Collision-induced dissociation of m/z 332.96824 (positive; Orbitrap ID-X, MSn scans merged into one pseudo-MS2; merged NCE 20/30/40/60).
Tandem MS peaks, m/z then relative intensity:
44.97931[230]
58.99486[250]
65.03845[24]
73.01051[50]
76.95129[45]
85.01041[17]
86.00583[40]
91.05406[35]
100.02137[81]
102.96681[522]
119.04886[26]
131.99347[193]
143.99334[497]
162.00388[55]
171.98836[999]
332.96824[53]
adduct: [M+H]+
formula: C12H10Cl2N2OS2
smiles: Cc1csc(SCC(=O)Nc2c(Cl)cccc2Cl)n1
